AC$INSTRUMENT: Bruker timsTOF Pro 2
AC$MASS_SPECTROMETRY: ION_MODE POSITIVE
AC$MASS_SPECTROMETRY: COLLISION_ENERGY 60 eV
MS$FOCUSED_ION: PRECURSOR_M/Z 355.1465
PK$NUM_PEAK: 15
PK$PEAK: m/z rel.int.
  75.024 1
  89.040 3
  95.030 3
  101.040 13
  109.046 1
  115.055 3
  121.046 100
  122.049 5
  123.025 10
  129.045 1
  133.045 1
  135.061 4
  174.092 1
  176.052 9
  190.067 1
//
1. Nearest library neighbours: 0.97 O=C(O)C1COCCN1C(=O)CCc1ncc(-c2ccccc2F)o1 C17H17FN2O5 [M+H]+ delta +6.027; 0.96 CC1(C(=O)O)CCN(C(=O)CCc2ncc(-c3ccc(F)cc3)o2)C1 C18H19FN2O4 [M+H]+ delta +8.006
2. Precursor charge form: [M+H]+
3. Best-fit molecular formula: C20H19FN2O3
4. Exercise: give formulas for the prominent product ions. 176.052 C10H7FNO+
5. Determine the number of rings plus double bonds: 12
6. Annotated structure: COCc1ccc(NC(=O)CCc2ncc(-c3ccc(F)cc3)o2)cc1
